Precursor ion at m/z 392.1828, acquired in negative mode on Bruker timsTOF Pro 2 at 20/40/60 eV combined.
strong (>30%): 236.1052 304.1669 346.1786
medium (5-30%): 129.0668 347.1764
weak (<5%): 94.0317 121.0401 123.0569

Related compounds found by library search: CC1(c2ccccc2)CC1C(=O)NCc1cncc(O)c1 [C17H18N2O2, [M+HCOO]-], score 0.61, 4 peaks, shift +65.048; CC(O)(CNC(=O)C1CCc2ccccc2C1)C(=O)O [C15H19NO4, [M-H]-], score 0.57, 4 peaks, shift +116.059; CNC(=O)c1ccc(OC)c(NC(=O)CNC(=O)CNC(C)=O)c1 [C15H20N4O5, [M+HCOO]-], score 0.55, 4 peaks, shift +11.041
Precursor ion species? [M+HCOO]-
Formula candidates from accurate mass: C9H27FN7O4P (-0.1 ppm), C18H25N3O4 (+0.3 ppm), C19H21N7 (-3.6 ppm), C17H28F2NO2P (+5.8 ppm); 35 CHNOPSFCl formulas within 10 ppm
Chemical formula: C18H25N3O4
Output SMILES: CC(=O)N1CCOCC1C(=O)NCc1cccnc1OC1CCCC1
